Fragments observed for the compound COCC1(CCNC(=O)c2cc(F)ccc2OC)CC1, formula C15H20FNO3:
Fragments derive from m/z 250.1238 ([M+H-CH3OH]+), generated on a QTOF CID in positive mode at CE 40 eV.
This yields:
Ion m/z, I
153.035, 100
95.030, 12
110.017, 7
79.054, 6
97.045, 5
138.012, 5
81.070, 4
77.039, 3
Collision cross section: 154.5
